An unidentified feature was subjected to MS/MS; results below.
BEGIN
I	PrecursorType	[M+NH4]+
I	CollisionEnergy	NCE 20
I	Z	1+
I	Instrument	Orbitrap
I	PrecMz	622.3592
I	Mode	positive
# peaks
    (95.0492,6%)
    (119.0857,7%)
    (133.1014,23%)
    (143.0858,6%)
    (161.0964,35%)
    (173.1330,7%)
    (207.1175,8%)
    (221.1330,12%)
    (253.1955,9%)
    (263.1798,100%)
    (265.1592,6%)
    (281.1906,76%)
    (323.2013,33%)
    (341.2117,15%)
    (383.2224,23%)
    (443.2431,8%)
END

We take [M+NH4]+, so the intact neutral weighs 622.3592 - 18.0338 = 604.3254 Da.
186 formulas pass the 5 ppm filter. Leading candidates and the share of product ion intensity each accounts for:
C29H45ClN8O4 +0.2 ppm, 100%
C34H52O5S2 -0.4 ppm, 98%
C28H45N8O5P +0.5 ppm, 100%
C32H46F2N4O3S -0.8 ppm, 100%
C33H48O10 +1.0 ppm, 100%
Coverage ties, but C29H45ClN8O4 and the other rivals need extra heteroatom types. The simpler C33H48O10 is right (+1.0 ppm; RDBE 10).
Reading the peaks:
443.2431 C26H35O6+, loss of C7H17NO4
383.2224 C24H31O4+, loss of C9H21NO6
341.2117 C22H29O3+, loss of C11H23NO7
161.0964 C11H13O+, loss of C22H39NO9
133.1014 C10H13+, loss of C23H39NO10
NP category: Terpenoids; Diterpenoids; Taxane diterpenoids
The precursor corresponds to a C33H48O10 species with structure O=C(OC1CC(C)=C2C(OC(C)=O)C(OC(C)=O)C3(C)CCC(OC(C)=O)C(=C)C3C(OC(C)=O)C1C2(C)C)C(C)CC.
